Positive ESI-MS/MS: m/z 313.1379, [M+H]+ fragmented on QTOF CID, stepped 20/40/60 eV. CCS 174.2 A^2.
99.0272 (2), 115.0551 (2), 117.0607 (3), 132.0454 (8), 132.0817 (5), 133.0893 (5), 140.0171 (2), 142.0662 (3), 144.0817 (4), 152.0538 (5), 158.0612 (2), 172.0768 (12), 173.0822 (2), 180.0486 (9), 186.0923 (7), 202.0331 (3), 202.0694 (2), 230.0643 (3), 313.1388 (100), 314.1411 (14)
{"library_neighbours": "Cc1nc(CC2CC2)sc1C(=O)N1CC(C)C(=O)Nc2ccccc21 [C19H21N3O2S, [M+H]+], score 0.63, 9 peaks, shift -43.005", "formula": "C18H20N2OS", "smiles": "Cc1nc(CC2CC2)sc1C(=O)N1CCCc2ccccc21"}
